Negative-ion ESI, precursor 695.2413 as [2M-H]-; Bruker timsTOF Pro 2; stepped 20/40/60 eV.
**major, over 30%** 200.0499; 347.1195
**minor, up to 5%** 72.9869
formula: C16H20N4O3S
precursor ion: C32H39N8O6S2-
groups: ester; methoxy; urea; benzene ring
smiles: COC(=O)CCCc1nnc(NC(=O)NC(C)c2ccccc2)s1
